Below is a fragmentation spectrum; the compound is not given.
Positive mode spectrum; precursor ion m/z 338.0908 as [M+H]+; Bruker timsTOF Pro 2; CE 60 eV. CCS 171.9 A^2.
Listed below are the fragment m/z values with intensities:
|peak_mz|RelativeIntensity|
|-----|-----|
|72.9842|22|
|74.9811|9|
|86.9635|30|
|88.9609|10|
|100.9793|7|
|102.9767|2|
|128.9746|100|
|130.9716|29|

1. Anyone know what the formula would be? C15H16ClN3O4
2. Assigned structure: C1(c2nc(C3CC3)no2)C(C)OCCN1C(=O)c1ccoc1Cl
